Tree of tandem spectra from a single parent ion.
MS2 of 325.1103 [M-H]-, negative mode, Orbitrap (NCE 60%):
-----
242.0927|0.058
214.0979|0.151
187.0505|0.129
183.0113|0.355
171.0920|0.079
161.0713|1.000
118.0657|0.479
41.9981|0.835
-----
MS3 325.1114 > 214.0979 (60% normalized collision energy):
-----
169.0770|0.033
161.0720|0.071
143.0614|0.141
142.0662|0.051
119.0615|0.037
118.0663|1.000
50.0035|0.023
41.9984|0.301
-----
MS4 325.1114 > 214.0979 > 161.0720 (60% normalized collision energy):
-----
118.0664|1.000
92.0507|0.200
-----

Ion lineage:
C14H15F2N4O3- -(C2H3F2NO2)-> C12H12N3O- -(C3H3N)-> C9H9N2O-
Which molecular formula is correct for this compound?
C14H16F2N4O3
Proposed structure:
NC(CC(F)F)C(=O)Nc1ccc(C2CC(=O)NC(=O)N2)cc1
